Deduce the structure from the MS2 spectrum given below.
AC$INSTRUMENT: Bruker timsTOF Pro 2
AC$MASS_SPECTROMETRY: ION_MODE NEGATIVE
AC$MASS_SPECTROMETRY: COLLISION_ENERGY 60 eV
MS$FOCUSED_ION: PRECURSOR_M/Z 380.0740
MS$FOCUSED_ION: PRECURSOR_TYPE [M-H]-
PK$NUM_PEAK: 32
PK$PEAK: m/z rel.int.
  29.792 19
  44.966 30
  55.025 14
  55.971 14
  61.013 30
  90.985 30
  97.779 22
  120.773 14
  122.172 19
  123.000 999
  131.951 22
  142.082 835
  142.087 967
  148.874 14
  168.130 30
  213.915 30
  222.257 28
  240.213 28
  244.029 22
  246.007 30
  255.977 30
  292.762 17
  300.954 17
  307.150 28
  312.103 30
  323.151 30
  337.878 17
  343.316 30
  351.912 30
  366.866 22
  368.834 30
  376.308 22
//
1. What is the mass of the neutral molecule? 381.0817
2. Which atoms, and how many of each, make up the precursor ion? C16H18N3O4S2-
3. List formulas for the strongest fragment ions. 142.087 C7H12NO2-
4. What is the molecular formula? C16H19N3O4S2
5. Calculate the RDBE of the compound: 9
6. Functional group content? carboxylic acid; amide; thioether; piperidine; thiazole; pyrimidine
7. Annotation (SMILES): CC1CCC(C(=O)O)CN1C(=O)CSCc1cc(=O)n2ccsc2n1
